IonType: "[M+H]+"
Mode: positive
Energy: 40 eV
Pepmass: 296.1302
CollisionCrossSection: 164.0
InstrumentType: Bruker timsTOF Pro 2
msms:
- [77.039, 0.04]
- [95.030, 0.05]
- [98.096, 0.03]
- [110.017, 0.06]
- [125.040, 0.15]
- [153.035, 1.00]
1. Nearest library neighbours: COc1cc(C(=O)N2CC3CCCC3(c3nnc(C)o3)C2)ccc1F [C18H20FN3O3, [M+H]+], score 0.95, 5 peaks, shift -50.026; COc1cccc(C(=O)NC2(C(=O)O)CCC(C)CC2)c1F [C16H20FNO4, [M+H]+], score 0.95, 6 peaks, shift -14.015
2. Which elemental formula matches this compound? C15H18FNO4
3. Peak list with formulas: 153.035 C8H6FO2+; 125.040 C7H6FO+; 110.017 C6H3FO+; 98.096 C6H12N+; 95.030 C6H4F+
4. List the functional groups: carboxylic acid, amide, methoxy, benzene ring, aryl fluoride
5. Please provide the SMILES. COc1cccc(C(=O)NC2(C(=O)O)CCCCC2)c1F
6. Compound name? 1-(2-fluoro-3-methoxybenzamido)cyclohexane-1-carboxylic acid
